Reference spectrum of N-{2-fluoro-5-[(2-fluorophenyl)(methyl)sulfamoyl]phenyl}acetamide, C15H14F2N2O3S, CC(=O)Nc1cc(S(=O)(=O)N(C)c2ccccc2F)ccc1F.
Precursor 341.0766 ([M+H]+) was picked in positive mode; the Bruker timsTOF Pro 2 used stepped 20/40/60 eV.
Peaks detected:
strong (>30%): 124.0561 [C7H7FN+] 125.0638
medium (5-30%): 77.0379 [C6H5+]
CCS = 165.9
